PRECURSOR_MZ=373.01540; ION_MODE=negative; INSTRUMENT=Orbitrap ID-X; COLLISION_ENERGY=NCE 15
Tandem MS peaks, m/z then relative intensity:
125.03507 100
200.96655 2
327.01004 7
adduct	[M+HCOO]-
formula	C11H13BrN4O3
precursor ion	C12H14BrN4O5-
fragments	327.01004 C11H12BrN4O3-, 125.03507 C5H5N2O2-
smiles	Cn1cc(Br)cc(NC(=O)NC2(C(N)=O)CC2)c1=O
